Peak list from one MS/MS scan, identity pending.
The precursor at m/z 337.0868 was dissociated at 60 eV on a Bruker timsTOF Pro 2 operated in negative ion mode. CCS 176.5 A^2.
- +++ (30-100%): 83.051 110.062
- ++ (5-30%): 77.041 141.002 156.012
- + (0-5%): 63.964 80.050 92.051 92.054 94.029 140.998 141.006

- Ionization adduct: [M-H]-
- What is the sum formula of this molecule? C15H18N2O5S
- Can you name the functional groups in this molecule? carboxylic acid; amide; sulfonamide; benzene ring; piperazine
- Molecule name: 1-[4-(benzenesulfonyl)piperazine-1-carbonyl]cyclopropane-1-carboxylic acid
- What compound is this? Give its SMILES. O=C(O)C1(C(=O)N2CCN(S(=O)(=O)c3ccccc3)CC2)CC1
